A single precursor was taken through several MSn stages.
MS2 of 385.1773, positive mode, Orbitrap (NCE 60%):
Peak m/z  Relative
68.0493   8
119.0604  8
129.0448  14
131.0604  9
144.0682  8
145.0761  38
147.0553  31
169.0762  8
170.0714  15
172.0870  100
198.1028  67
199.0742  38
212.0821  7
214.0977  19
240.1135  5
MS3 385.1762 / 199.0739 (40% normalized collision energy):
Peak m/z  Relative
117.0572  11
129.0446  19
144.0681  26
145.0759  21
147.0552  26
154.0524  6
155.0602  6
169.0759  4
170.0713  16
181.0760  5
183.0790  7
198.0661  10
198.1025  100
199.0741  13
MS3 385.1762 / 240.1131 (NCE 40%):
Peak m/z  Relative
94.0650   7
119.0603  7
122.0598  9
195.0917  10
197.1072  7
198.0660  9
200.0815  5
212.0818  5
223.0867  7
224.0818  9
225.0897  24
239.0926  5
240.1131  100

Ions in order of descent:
C22H21N6O+, minus C11H12N3 gives C11H9N3O+
C22H21N6O+, minus C8H7N3 gives C14H14N3O+
Which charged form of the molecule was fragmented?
[M+H]+
Candidate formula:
C22H20N6O
What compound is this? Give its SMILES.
O=c1cc(N2CCN(c3cnc4ccccc4n3)CC2)c(-c2ccccc2)n[nH]1
